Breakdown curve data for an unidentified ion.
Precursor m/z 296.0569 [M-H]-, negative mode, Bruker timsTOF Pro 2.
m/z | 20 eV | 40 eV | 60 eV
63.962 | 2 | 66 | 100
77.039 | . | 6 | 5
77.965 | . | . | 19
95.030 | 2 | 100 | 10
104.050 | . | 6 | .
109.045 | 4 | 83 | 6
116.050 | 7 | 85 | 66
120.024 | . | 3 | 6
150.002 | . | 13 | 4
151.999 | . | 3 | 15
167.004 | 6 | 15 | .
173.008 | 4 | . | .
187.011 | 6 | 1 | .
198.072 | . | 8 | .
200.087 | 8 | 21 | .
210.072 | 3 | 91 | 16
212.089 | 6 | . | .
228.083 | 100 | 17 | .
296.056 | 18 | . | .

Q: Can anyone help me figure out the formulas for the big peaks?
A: 167.004 C7H5NO2S-, 150.002 C7H4NOS-, 109.045 C7H6F-, 95.030 C6H4F-, 77.965 NO2S-, 63.962 O2S-
Q: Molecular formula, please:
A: C14H13F2NO2S
Q: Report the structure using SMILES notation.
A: Fc1ccccc1CS(=O)(=O)NCc1ccc(F)cc1
